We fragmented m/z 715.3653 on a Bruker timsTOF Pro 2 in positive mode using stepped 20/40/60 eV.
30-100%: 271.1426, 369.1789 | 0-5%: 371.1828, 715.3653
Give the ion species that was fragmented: [2M+Na]+
Composition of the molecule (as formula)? C19H26N2O4
Note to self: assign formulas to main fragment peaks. 369.1789 C19H26N2NaO4+; 271.1426 C14H20N2NaO2+
Tentative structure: Cc1cc(C)cc(OCC(=O)N2CCN(C(C(=O)O)C3CC3)CC2)c1
